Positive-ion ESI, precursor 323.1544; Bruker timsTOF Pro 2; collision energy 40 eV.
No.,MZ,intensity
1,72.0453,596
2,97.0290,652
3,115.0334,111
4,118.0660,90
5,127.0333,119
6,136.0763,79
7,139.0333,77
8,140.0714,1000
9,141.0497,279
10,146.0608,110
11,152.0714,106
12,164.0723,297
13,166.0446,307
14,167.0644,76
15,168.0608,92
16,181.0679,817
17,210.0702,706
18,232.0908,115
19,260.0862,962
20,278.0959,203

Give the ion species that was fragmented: [M+H]+
exact_mass_neutral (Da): 322.1463
Q: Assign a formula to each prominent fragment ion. 260.0862 C13H14N3OS+; 210.0702 C9H12N3OS+; 140.0714 C7H10NO2+; 97.0290 C5H5O2+; 72.0453 C3H6NO+
Fragment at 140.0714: C7H10NO2+
Formula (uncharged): C15H22N4O2S
Unsaturation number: 7
Groups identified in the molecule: amide; aniline nitrogen; piperazine; thiazole
Resolved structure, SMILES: Cc1cnc(N2CCN(C(=O)C3(C(=O)N(C)C)CC3)CC2)s1
